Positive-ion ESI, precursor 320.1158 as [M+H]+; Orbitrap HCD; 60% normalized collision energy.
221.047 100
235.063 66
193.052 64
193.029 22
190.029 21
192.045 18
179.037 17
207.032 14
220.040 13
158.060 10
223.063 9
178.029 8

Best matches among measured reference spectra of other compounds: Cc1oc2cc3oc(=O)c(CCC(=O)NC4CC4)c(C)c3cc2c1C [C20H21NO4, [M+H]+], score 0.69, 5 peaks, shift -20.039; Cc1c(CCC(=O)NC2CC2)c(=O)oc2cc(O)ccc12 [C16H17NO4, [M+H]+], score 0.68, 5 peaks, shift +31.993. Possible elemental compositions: C16H18ClN3O2 (-0.7 ppm), C13H22Cl2F3N (+1.2 ppm), C8H20Cl2FN7O (-1.6 ppm); 23 CHNOPSFCl formulas within 5 ppm. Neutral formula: C16H18ClN3O2. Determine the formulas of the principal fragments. 235.063 C12H12ClN2O+, 221.047 C11H10ClN2O+, 207.032 C10H8ClN2O+, 193.052 C10H10ClN2+, 179.037 C9H8ClN2+. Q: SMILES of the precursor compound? COc1ccc2ncc(Cl)c(N(C)CC(=O)NC3CC3)c2c1.
